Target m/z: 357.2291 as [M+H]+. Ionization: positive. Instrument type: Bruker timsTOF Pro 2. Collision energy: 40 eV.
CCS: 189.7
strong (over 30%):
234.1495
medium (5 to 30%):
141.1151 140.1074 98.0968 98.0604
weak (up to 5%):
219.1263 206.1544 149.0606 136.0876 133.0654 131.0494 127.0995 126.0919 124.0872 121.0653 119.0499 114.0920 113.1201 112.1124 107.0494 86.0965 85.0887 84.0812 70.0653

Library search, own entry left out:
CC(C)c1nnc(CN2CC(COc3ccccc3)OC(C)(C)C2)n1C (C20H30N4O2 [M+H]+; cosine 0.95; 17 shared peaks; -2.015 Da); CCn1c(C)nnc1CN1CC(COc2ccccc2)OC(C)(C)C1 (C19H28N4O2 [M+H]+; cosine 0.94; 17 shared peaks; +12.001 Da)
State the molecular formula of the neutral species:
C20H28N4O2
Precursor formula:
C20H29N4O2+
Propose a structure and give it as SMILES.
Cn1c(CN2CC(COc3ccccc3)OC(C)(C)C2)nnc1C1CC1
